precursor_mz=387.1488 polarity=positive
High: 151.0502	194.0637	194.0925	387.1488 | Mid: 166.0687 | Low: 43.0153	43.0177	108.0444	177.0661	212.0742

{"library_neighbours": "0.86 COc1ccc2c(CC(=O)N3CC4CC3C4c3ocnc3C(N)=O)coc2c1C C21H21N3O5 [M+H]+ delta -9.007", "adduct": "[M+H]+", "candidate_formulas": "C19H22N4O3S (+0.7 ppm), C14H23ClN8OS (+2.9 ppm), C16H29ClF2N2S2 (-3.5 ppm), C15H30O7S2 (-4.6 ppm); 57 CHNOPSFCl formulas within 5 ppm", "formula": "C19H22N4O3S", "fragments": "194.0925 C9H12N3O2+; 194.0637 C10H12NOS+; 177.0661 C9H9N2O2+; 166.0687 C9H12NS+; 151.0502 C7H7N2O2+", "groups": "amide, pyrrolidine, thiazole", "smiles": "C(=O)(Cc1sc(C2CCC2)nc1C)N1CC2CC1C2c1ocnc1C(N)=O", "instrument": "Orbitrap ID-X", "collision_energy": "20% (normalized)"}
